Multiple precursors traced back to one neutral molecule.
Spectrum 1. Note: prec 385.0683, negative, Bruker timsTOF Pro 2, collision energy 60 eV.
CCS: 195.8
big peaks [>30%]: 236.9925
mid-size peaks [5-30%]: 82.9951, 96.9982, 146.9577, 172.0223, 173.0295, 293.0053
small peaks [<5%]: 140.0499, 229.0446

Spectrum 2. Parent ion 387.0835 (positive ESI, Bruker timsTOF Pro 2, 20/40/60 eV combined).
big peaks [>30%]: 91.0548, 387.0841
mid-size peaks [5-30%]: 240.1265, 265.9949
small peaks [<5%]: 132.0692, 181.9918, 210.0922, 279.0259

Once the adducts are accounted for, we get 386.0756 from 385.0683 as [M-H]-, 386.0762 from 387.0835 as [M+H]+.
formula	C19H18N2O3S2
fragments	from the [M+H]+ precursor, 279.0259 C12H11N2O2S2+; 265.9949 C11H8NO3S2+; 240.1265 C15H16N2O+; 210.0922 C14H12NO+; 91.0548 C7H7+
name	N-benzyl-N-methyl-4-(thiophene-2-sulfonamido)benzamide
smiles	CN(Cc1ccccc1)C(=O)c1ccc(NS(=O)(=O)c2cccs2)cc1
